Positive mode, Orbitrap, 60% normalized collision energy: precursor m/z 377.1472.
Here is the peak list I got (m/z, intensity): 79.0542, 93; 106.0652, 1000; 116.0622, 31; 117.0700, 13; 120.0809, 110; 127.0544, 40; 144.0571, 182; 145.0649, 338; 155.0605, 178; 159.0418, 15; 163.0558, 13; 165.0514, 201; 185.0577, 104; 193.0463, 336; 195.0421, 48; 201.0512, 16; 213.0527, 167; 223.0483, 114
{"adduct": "[M+H]+", "fragments": "213.0527 C11H8F3O+; 193.0463 C11H7F2O+; 165.0514 C10H7F2+; 155.0605 C10H7N2+; 145.0649 C10H9O+; 144.0571 C10H8O+; 120.0809 C8H10N+; 106.0652 C7H8N+", "formula": "C20H19F3N2O2", "smiles": "CNC(=O)C(NC(=O)C1CC1c1ccc(C(F)(F)F)cc1)c1ccccc1"}
